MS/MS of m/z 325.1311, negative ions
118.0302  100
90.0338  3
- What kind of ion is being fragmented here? [M-H]-
- Exact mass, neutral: 326.1379
- Elemental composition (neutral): C17H18N4O3
- Which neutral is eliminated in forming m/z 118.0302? C10H13N3O2
- SMILES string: COC1CC(c2ncc[nH]2)N(C(=O)COc2ccc(C#N)cc2)C1
- Substance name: 4-{2-[(2S,4R)-2-(1H-imidazol-2-yl)-4-methoxypyrrolidin-1-yl]-2-oxoethoxy}benzonitrile
- MS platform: Bruker timsTOF Pro 2
- Energy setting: stepped 20/40/60 eV
- Collision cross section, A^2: 177.1
